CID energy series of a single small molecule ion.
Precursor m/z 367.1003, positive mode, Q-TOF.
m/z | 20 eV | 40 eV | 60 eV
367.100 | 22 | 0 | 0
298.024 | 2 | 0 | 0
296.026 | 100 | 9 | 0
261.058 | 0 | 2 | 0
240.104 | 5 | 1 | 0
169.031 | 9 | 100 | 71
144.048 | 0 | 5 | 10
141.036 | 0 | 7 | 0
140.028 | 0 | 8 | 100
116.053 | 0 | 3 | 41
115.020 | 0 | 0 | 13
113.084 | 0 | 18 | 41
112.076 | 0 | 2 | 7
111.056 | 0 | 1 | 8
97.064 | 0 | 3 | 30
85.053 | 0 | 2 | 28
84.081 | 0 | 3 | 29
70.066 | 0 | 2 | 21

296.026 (C12H11ClN3O2S+) rules the low-energy spectrum, and 140.028 (C5H6N3S+) rules the high-energy one.
{"adduct": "[M+H]+", "formula": "C16H19ClN4O2S", "smiles": "c1cccc(Cl)c1OCc1nnc(SCC(=O)N2CCCC2)n1C", "name": "2-({5-[(2-chlorophenoxy)methyl]-4-methyl-4H-1,2,4-triazol-3-yl}sulfanyl)-1-(pyrrolidin-1-yl)ethan-1-one"}
